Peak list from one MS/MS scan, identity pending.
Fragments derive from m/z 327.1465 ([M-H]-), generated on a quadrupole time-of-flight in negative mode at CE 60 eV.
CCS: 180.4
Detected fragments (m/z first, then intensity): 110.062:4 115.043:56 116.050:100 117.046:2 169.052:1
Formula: C17H20N4O3
Smiles: CCOC(=O)C1CCCN(C(=O)c2nn[nH]c2-c2ccccc2)C1
Name: ethyl (3S)-1-(5-phenyl-1H-1,2,3-triazole-4-carbonyl)piperidine-3-carboxylate
